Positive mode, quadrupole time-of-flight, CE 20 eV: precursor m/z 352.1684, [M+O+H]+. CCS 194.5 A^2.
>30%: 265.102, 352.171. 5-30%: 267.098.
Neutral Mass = 335.1667
Formula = C17H25N3O2S
Fragments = 265.102 C13H17N2O2S+
Smiles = CSC(C)C(=O)Nc1ccc(C(=O)NCCN2CCCC2)cc1
